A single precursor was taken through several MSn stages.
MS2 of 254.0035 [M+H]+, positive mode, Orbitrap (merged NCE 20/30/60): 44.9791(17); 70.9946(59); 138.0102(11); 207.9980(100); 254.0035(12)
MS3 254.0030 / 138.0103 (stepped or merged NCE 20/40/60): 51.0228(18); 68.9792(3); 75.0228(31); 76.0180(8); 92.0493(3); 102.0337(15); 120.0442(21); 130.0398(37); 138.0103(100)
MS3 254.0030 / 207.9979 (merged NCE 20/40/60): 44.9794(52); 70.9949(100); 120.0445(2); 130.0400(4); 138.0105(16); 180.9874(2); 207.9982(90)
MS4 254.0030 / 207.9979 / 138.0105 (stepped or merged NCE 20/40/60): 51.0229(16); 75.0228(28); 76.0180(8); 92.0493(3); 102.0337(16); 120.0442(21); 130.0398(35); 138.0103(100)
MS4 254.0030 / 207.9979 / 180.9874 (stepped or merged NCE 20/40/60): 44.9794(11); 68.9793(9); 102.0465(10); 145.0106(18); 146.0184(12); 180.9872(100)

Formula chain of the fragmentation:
C11H9ClNO2S+, minus CH2O2 gives C10H7ClNS+, minus CHN gives C9H6ClS+
{"formula": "C11H8ClNO2S", "smiles": "O=C(O)Cc1csc(-c2ccccc2Cl)n1"}
